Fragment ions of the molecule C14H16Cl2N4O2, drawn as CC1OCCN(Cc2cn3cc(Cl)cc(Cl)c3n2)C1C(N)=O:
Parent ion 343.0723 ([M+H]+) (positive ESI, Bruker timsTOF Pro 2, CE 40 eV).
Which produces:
strong (>30%): 198.983 [C8H5Cl2N2+]
medium (5-30%): 99.068 172.968 298.051 [C13H14Cl2N3O+] 200.998 [C8H7Cl2N2+] 270.020 [C11H10Cl2N3O+]
weak (<5%): 227.015 [C10H9Cl2N2+]
Ion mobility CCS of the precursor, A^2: 172.7
